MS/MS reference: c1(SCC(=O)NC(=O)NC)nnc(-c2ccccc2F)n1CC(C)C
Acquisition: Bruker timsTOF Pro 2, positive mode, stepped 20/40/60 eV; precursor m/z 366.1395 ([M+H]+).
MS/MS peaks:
337.0958 = 7
335.0975 = 100
292.0914 = 4
279.0345 = 11
236.0292 = 25
210.0311 = 3
208.0346 = 46
195.0263 = 2
179.0081 = 13
164.0620 = 3
149.0516 = 22
123.0327 = 5
122.0404 = 26
121.0326 = 9
115.0506 = 3
102.0340 = 4
Ion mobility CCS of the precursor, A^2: 184.8
